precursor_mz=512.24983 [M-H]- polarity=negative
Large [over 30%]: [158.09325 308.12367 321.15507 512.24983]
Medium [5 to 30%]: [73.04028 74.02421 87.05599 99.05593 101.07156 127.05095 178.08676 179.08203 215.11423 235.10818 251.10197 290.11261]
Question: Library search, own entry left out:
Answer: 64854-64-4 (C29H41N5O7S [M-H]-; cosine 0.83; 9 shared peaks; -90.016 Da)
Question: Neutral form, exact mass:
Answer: 513.2587
Question: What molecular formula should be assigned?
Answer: C26H35N5O6
Question: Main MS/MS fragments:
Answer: 321.15507 C15H21N4O4-, 158.09325 C6H12N3O2-, 127.05095 C5H7N2O2-, 101.07156 C4H9N2O-, 73.04028 C2H5N2O-
Question: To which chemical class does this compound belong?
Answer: Amino acids, peptides, and analogues
Question: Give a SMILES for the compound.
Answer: CC(NC(=O)C(N)Cc1ccc(O)cc1)C(=O)NCC(=O)N(C)C(Cc1ccccc1)C(=O)NCCO
Question: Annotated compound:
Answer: DAMGO
Question: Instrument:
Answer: Orbitrap ID-X
Question: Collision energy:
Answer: stepped or merged NCE 20/30/60
